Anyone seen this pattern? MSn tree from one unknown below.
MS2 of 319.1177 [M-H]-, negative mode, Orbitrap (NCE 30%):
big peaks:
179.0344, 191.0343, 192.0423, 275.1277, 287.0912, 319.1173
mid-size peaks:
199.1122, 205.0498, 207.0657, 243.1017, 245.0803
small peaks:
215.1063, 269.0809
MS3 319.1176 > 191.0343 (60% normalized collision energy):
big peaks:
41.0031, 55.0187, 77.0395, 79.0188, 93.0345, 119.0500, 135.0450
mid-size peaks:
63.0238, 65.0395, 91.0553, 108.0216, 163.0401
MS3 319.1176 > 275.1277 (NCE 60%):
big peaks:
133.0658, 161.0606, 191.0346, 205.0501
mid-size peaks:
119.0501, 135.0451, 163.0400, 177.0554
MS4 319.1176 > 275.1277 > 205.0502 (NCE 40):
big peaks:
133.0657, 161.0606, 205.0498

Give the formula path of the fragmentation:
C17H19O6- -(C7H12O2)-> C10H7O4-
C17H19O6- -(CO2)-> C16H19O4- -(C5H10)-> C11H9O4-
formula	C17H20O6
class	Organoheterocyclic compounds > Isocoumarans > Isobenzofuranones
np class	Polyketides; Cyclic polyketides; Phthalide derivatives
smiles	COc1c(C)c2c(c(O)c1CC=C(C)CCC(=O)O)C(=O)OC2
name	mycophenolic acid
